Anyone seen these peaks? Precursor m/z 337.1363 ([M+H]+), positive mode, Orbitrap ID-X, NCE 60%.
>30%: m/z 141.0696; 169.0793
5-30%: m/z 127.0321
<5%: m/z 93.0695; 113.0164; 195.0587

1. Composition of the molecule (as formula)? C20H20N2OS
2. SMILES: CC1CCc2nc(NC(=O)Cc3cccc4ccccc34)sc2C1
